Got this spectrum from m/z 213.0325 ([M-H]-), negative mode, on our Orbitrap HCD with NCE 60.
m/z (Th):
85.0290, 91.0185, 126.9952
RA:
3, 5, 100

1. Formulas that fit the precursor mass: C10H11ClO3 (+0.5 ppm), C8H13ClF2S (+1.5 ppm), C6H12FO5P (-4.0 ppm), C5H12Cl2N4O (+4.5 ppm), C6H9F3N2OS (+4.7 ppm); 11 CHNOPSFCl formulas within 5 ppm
2. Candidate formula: C10H11ClO3
3. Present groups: carboxylic acid; benzene ring; aryl chloride
4. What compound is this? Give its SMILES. CC(C)(Oc1ccc(Cl)cc1)C(=O)O
5. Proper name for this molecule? clofibric acid
